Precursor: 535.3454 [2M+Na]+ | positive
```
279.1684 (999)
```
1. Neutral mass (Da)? 256.1787
2. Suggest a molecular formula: C13H24N2O3
3. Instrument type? Bruker timsTOF Pro 2
4. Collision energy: stepped 20/40/60 eV
5. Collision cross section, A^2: 231.1
